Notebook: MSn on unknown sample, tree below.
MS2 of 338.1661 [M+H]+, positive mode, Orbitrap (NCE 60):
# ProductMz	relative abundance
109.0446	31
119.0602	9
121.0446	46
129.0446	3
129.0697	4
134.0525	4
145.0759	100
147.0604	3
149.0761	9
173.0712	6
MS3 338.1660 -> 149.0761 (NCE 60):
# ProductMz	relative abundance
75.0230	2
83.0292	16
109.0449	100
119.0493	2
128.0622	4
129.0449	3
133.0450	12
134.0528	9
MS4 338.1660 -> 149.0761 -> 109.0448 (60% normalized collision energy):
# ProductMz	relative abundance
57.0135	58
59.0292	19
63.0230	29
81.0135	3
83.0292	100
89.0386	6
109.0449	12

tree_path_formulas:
C20H21FN3O+ -(C10H11N3O)-> C10H10F+ -(C3H4)-> C7H6F+
{"formula": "C20H20FN3O", "smiles": "C1CC1(CNC(=O)Cc1cnc2c(C)cccn12)c1ccc(F)cc1"}
